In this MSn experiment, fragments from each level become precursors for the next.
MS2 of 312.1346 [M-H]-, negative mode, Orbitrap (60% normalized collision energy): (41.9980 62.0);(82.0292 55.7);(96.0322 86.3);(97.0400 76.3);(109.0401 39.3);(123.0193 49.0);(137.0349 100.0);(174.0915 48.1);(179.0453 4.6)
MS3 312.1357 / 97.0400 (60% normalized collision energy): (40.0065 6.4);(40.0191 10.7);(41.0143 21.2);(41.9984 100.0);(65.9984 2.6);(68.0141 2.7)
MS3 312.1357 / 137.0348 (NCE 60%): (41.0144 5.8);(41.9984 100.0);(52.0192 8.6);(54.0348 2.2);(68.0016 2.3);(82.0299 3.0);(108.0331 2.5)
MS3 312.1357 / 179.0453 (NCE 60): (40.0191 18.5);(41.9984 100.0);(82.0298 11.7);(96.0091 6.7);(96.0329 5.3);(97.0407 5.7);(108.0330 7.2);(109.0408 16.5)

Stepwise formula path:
C17H18N3O3-, minus C13H13NO2 gives C4H5N2O-
C17H18N3O3-, minus C11H13NO gives C6H5N2O2-
C17H18N3O3-, minus C9H11N gives C8H7N2O3-
Question: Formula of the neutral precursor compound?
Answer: C17H19N3O3
Question: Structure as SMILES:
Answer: CCc1ccc(N2CC(C(=O)Nc3cc(C)on3)CC2=O)cc1
